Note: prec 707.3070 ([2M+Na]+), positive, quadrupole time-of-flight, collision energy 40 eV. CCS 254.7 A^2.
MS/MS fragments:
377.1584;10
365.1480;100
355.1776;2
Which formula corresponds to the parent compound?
C19H22N2O4
